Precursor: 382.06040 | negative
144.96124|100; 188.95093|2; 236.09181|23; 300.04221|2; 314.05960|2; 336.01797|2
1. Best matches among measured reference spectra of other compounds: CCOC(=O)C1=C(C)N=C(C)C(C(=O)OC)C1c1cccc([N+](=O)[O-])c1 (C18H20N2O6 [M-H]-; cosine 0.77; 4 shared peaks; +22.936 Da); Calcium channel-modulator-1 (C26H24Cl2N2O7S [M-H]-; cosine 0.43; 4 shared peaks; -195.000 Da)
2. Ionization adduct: [M-H]-
3. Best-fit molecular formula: C18H19Cl2NO4
4. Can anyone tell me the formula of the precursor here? C18H18Cl2NO4-
5. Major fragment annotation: 236.09181 C12H14NO4-, 144.96124 C6H3Cl2-
6. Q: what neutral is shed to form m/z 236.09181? C6H4Cl2
7. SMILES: CCOC(=O)C1=C(C)NC(C)=C(C(=O)OC)C1c1cccc(Cl)c1Cl
8. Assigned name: felodipine
9. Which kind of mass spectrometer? Orbitrap ID-X
10. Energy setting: 20% (normalized)
